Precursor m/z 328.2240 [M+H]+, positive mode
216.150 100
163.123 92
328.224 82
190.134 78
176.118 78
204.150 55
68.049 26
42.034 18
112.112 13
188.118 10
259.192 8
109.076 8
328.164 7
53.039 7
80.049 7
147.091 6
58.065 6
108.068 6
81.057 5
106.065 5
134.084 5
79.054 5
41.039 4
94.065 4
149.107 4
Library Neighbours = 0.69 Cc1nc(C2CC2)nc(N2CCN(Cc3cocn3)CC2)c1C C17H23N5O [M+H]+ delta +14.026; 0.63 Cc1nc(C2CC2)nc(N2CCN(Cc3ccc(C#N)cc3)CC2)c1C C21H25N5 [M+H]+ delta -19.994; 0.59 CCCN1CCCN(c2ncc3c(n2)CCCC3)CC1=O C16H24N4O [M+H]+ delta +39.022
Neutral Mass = 327.2171
Formula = C17H25N7
Groups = tertiary amine, piperazine, pyrimidine
Smiles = Cc1nc(C2CC2)nc(N2CCN(CCn3ccnn3)CC2)c1C
Instrument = Orbitrap ID-X, MSn scans merged into one pseudo-MS2
Collision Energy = merged NCE 20/40/45/60
